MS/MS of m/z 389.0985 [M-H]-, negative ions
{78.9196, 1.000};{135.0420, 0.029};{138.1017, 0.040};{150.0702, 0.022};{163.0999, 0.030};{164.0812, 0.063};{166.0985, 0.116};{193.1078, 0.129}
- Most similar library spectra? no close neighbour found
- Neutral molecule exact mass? 390.1055
- Which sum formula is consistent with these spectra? C18H23BrN4O
- Note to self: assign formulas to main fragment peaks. 193.1078 C9H13N4O-; 166.0985 C8H12N3O-; 164.0812 C8H10N3O-; 138.1017 C7H12N3-; 78.9196 Br-
- Product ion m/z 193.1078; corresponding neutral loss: C9H9Br
- Marker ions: 78.9196 = bromide
- Moieties: urea, benzene ring, pyrazole, aryl bromide
- Which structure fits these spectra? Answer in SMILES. CCCc1cc(NC(=O)N2CC(Cc3ccccc3Br)C2)n(C)n1
- Instrument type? Bruker timsTOF Pro 2
- CE: 40 eV
- Collision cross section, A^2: 199.2
